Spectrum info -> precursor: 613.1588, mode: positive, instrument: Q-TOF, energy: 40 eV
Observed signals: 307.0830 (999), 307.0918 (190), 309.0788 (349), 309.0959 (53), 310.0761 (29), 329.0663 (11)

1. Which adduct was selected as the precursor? [2M+H]+
2. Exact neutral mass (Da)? 306.0771
3. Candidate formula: C15H15ClN2O3
